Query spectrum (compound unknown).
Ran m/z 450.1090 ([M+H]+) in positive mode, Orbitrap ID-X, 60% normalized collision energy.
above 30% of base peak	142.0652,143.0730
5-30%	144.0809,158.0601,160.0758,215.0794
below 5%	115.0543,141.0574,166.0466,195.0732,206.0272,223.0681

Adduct [M+H]+ -> M = 450.1090 - 1.0073 = 449.1017 Da
Formula: C21H18F3N3O3S, -0.8 ppm, RDBE 13 (one of 145 candidates at 5 ppm).
MS2 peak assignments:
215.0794 C10H10F3N2+, loss of C11H9NO3S
166.0466 C9H6F2N+, loss of C12H13FN2O3S
160.0758 C10H10NO+, loss of C11H9F3N2O2S
158.0601 C10H8NO+, loss of C11H11F3N2O2S
144.0809 C10H10N+, loss of C11H9F3N2O3S
143.0730 C10H9N+, loss of C11H10F3N2O3S
142.0652 C10H8N+, loss of C11H11F3N2O3S
Pieces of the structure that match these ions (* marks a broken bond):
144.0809 *c1c(C)ccc2ncccc12
143.0730 *c1c(C)ccc2ncccc12
142.0652 *c1c(C)ccc2ncccc12
The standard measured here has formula C21H18F3N3O3S and structure FC(F)(F)c1ccc(C2C(=O)NCCN2S(=O)(=O)c2c(C)ccc3ncccc23)cc1.
